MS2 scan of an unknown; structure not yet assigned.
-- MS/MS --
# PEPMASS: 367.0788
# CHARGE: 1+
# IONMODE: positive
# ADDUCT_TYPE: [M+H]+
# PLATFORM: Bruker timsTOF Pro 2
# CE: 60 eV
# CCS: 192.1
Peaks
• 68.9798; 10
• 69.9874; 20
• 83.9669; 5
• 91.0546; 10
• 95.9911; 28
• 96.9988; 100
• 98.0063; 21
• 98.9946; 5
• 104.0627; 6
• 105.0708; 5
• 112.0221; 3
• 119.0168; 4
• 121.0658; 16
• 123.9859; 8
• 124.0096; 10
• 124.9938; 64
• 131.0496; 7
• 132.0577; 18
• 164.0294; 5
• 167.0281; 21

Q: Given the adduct [M+H]+, what is the neutral mass? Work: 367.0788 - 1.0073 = 366.0715 Da.
Taking C16H18N2O4S2 from the 162 candidates at 10 ppm (+2.0 ppm error, RDBE 9).
Taking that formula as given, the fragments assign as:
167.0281 C7H7N2OS+, loss of C9H12O3S
124.9938 C5H3NOS+, loss of C11H16NO3S
124.0096 C5H4N2S+, loss of C11H15O4S
121.0658 C8H9O+, loss of C8H10N2O3S2
98.0063 C4H4NS+, loss of C12H15NO4S
96.9988 C4H3NS+, loss of C12H16NO4S
95.9911 C4H2NS+, loss of C12H17NO4S
91.0546 C7H7+, loss of C9H12N2O4S2
68.9798 C3HS+, loss of C13H18N2O4S
Fragmentation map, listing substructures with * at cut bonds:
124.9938 *Cc1nc(C(*)=O)cs1
121.0658 *COc1ccc(C)cc1
98.0063 *Cc1nc(*)cs1
96.9988 *Cc1nc(*)cs1
Matched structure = N-(1,1-dioxo-1lambda6-thiolan-3-yl)-2-[(4-methylphenoxy)methyl]-1,3-thiazole-4-carboxamide, C16H18N2O4S2, S1(=O)(=O)CCC(NC(=O)c2csc(COc3ccc(C)cc3)n2)C1
